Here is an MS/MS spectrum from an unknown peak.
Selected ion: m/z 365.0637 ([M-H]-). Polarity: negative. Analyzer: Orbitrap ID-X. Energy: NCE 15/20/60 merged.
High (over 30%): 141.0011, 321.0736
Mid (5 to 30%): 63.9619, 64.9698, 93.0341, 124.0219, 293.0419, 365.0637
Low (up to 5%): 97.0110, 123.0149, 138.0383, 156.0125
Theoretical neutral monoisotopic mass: 366.0708. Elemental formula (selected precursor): C16H17N2O4S2-. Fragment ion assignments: 321.0736 C15H17N2O2S2-; 141.0011 C6H5O2S-; 63.9619 O2S-. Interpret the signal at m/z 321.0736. C15H17N2O2S2-. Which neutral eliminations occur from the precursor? CO2 (carbon dioxide) to 321.0736. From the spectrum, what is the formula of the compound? C16H18N2O4S2. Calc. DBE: 9. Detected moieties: carboxylic acid; tertiary amine; sulfonamide; benzene ring; piperazine; thiophene. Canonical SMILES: O=C(O)C(c1ccsc1)N1CCN(S(=O)(=O)c2ccccc2)CC1.
